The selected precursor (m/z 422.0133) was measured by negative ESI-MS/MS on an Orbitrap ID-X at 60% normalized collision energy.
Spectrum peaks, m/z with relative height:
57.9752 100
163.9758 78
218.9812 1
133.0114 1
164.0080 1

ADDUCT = [M-H]-
FORMULA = C19H12F3NO3S2
SMILES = O=C(O)c1ccc(C=C2SC(=S)N(Cc3cccc(C(F)(F)F)c3)C2=O)cc1
NAME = CY-09
